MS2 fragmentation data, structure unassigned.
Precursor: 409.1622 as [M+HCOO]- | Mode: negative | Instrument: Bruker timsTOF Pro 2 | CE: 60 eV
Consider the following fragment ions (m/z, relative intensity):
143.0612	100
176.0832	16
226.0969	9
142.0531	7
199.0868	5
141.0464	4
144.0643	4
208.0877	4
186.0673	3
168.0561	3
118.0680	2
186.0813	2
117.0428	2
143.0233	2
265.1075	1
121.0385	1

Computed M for [M+HCOO]-: 409.1622 - 44.9982 = 364.1640
78 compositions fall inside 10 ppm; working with C19H20N6O2 (-2.1 ppm; RDBE 13).
MS2 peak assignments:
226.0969 C13H12N3O-, loss of C7H9N3O3
208.0877 C13H10N3-, loss of C7H11N3O4
199.0868 C12H11N2O-, loss of C8H10N4O3
186.0673 C10H8N3O-, loss of C10H13N3O3
176.0832 C9H10N3O-, loss of C11H11N3O3
143.0612 C9H7N2-, loss of C11H14N4O4
141.0464 C9H5N2-, loss of C11H16N4O4
Here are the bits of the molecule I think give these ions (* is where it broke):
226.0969 *CCC(*)NC(=O)c1ccc(-n2cccn2)cc1
186.0673 *NC(=O)c1ccc(-n2cccn2)cc1
176.0832 *C1CCC(=O)NC1c1ccnn1C
143.0612 *c1ccc(-n2cccn2)cc1
Note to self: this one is C1(c2ccnn2C)NC(=O)CCC1NC(=O)c1ccc(-n2cccn2)cc1, C19H20N6O2.
Stereochemistry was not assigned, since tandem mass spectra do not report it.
